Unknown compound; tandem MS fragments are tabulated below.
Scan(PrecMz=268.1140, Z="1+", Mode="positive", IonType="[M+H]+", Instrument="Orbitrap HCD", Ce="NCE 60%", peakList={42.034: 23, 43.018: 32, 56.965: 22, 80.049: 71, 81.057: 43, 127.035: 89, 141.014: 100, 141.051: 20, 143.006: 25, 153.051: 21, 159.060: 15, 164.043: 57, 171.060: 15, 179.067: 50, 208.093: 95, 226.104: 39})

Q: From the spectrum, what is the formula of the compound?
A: C14H15F2NO2
Q: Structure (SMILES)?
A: CC(=O)N1CCC(C(=O)c2ccc(F)cc2F)CC1
